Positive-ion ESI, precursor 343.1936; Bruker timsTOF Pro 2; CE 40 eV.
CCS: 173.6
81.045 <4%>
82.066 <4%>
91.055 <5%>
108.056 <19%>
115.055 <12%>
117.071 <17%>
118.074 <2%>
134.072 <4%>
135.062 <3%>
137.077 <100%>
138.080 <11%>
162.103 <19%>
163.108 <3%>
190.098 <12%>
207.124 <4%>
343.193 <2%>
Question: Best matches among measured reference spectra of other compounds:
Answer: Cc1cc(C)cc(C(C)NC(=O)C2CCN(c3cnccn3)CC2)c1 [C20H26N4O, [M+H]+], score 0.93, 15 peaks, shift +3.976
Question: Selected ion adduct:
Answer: [M+H]+
Question: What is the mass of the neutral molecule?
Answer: 342.1856
Question: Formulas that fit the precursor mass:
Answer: C10H26N6O7 (+0.1 ppm), C19H23FN4O (+2.1 ppm), C17H28FN2O2P (-2.7 ppm); 42 CHNOPSFCl formulas within 10 ppm
Question: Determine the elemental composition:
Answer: C19H23FN4O
Question: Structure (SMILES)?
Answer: Cc1ccc(C(C)NC(=O)C2CCN(c3cnccn3)CC2)cc1F
